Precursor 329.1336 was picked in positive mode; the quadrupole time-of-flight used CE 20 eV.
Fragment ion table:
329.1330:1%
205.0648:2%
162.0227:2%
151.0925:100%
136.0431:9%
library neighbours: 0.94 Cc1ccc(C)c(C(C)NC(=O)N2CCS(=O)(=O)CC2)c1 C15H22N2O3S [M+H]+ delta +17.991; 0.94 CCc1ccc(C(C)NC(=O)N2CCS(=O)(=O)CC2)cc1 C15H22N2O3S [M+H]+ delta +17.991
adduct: [M+H]+
neutral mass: 328.1257
formula: C15H21FN2O3S
fragments: 151.0925 C10H12F+; 136.0431 C4H10NO2S+
name: N-[1-(4-fluoro-3,5-dimethylphenyl)ethyl]-1,1-dioxo-1lambda6-thiomorpholine-4-carboxamide
smiles: Cc1cc(C(C)NC(=O)N2CCS(=O)(=O)CC2)cc(C)c1F
